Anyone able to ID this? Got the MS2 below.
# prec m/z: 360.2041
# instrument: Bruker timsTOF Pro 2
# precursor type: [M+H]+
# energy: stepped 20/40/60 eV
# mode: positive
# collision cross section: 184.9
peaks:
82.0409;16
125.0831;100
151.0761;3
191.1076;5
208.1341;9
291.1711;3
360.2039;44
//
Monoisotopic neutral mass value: 359.1957. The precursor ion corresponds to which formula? C18H26N5O3+. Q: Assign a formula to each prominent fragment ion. 291.1711 C16H23N2O3+; 208.1341 C12H18NO2+; 191.1076 C12H15O2+; 125.0831 C5H9N4+; 82.0409 C3H4N3+. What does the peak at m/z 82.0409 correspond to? C3H4N3+. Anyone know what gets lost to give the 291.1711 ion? C2H3N3. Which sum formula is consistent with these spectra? C18H25N5O3. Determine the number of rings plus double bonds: 9. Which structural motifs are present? amide, methoxy, tertiary amine, benzene ring, pyrrolidine. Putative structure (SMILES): O(C)c1ccc(C2CCCN2C(=O)CN(C)Cc2nnc[nH]2)c(OC)c1. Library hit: 1-[2-(2,4-dimethoxyphenyl)pyrrolidin-1-yl]-2-{methyl[(4H-1,2,4-triazol-3-yl)methyl]amino}ethan-1-one.
